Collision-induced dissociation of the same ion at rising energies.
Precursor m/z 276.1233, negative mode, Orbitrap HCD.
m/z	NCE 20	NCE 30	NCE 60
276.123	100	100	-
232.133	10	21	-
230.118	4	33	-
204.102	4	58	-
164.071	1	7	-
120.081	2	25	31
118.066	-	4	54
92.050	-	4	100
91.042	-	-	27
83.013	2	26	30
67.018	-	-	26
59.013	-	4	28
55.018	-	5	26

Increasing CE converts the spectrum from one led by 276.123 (C15H18NO4-) to one led by 92.050 (C6H6N-).
adduct	[M-H]-
fragments	232.133 C14H18NO2-, 230.118 C14H16NO2-, 204.102 C12H14NO2-, 120.081 C8H10N-, 118.066 C8H8N-, 92.050 C6H6N-, 91.042 C6H5N-, 83.013 C4H3O2-
formula	C15H19NO4
smiles	C(=O)(O)CCc1ccc(NC(=O)C2CC2OCC)cc1
